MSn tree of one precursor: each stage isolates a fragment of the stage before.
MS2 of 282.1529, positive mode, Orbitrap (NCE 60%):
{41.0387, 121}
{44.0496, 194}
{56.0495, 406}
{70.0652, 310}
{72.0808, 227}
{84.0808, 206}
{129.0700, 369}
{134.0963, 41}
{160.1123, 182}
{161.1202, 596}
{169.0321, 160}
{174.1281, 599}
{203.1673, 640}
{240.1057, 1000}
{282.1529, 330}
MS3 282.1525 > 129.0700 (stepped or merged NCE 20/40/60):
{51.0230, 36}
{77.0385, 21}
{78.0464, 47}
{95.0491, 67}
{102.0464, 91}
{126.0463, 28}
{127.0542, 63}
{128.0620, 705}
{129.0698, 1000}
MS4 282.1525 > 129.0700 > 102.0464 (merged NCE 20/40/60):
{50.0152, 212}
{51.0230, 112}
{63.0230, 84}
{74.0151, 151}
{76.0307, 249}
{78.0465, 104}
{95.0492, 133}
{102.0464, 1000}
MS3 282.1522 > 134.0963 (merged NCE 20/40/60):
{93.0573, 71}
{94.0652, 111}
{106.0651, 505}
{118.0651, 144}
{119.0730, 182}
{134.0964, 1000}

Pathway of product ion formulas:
C15H24NO2S+ -(C5H15NO2S)-> C10H9+ -(C2H3)-> C8H6+
{"adduct": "[M+H]+", "formula": "C15H23NO2S", "smiles": "O=S(C)(=O)c1cccc(C2CCN(CCC)CC2)c1", "name": "Pridopidine"}
